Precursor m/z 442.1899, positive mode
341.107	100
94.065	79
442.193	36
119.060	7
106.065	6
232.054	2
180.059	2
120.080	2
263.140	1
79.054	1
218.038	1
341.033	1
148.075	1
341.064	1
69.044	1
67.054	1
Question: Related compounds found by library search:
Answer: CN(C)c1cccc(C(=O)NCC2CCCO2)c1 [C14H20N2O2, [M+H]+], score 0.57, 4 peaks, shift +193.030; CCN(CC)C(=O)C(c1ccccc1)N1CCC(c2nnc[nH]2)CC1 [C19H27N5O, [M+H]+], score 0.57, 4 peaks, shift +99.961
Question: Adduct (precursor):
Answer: [M+H]+
Question: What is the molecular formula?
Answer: C22H27N5O3S
Question: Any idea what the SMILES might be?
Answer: COc1ccc(-n2c(Cc3cccn3C)nnc2SCC(=O)NCC2CCCO2)cc1
Question: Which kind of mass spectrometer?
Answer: Orbitrap ID-X
Question: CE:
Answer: NCE 20/30/60 merged
